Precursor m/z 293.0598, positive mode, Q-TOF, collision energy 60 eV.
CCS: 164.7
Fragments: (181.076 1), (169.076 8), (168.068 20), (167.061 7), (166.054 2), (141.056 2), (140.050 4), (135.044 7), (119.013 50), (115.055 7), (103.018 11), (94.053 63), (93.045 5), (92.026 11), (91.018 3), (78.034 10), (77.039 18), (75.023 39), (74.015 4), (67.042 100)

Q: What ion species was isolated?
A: [M+H]+
Q: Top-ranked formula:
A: C13H12N2O4S
Q: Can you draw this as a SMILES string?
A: COC(=O)c1cccc(S(=O)(=O)Nc2ccccn2)c1
